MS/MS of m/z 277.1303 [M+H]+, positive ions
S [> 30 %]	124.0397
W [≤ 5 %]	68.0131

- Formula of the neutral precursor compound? C13H16N4O3
- Write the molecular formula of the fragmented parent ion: C13H17N4O3+
- Fragment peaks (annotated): 124.0397 C6H6NO2+, 68.0131 C3H2NO+
- Top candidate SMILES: CCc1ocnc1C(=O)N1CCCC1c1noc(C)n1
- Instrument: Bruker timsTOF Pro 2
- Energy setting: 40 eV
- CCS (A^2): 157.4
